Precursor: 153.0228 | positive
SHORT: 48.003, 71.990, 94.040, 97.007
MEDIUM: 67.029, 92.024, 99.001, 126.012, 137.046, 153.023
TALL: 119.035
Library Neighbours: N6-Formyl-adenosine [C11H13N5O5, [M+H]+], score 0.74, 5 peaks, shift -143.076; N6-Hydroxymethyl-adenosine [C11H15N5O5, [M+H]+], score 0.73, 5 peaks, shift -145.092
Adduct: [M+H]+
Neutral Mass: 152.0157
Formula: C5H4N4S
Precursor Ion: C5H5N4S+
Fragments: 119.035 C5H3N4+
Smiles: Sc1ncnc2nc[nH]c12
Name: mercaptopurine
Instrument: Orbitrap ID-X
Collision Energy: NCE 45%
